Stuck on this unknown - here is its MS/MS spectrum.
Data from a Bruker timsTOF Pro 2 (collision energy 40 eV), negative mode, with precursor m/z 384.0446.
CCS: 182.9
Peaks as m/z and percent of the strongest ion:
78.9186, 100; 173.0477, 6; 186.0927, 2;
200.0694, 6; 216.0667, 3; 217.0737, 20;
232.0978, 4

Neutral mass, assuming [M-H]-: 384.0446 + 1.0073 = 385.0519 Da.
Allowing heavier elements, C16H20BrNO5 fits at -1.6 ppm (RDBE 7).
Which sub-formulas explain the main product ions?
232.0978 C13H14NO3-, loss of C3H5BrO2
217.0737 C12H11NO3-, loss of C4H8BrO2
78.9186 Br-, loss of C16H19NO5; bromide
Candidate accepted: CCOc1c(Br)cc(C(=O)N2CCCCC2C(=O)O)cc1OC, C16H20BrNO5.
